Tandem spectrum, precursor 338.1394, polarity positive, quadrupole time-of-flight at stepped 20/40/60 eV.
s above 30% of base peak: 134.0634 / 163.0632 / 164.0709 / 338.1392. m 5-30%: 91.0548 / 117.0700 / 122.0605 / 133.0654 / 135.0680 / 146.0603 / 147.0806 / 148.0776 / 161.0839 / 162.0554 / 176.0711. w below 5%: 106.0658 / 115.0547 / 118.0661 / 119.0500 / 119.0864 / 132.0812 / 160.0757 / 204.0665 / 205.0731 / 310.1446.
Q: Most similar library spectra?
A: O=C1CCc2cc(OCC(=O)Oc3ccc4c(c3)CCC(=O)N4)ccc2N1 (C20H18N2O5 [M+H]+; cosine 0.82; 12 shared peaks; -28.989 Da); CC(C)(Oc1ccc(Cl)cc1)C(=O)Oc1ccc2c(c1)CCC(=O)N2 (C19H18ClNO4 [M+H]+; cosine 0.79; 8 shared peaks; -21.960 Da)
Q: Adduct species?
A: [M+H]+
Q: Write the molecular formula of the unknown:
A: C20H19NO4
Q: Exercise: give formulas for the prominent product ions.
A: 164.0709 C9H10NO2+; 163.0632 C9H9NO2+; 162.0554 C9H8NO2+; 161.0839 C10H11NO+; 147.0806 C10H11O+; 135.0680 C8H9NO+; 122.0605 C7H8NO+; 91.0548 C7H7+
Q: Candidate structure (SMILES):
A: O=C1CCc2cc(OC(=O)COc3ccc4c(c3)CCC4)ccc2N1
